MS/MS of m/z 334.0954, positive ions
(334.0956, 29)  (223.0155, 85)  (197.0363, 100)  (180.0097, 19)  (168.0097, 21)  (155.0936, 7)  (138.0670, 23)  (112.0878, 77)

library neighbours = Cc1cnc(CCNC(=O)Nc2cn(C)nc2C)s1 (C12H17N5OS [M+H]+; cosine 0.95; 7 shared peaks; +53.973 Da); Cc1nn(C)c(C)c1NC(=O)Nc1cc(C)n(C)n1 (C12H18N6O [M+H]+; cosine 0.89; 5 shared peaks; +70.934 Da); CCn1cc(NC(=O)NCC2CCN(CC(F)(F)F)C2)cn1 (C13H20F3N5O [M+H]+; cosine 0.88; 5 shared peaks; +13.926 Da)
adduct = [M+H]+
formula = C12H14F3N5OS
fragments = 223.0155 C7H6F3N2OS+; 197.0363 C6H8F3N2S+; 112.0878 C5H10N3+
smiles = CCn1cc(NC(=O)NCCc2nc(C(F)(F)F)cs2)cn1
name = 3-(1-ethyl-1H-pyrazol-4-yl)-1-{2-[4-(trifluoromethyl)-1,3-thiazol-2-yl]ethyl}urea
instrument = Bruker timsTOF Pro 2
collision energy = 20 eV
ccs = 172.8
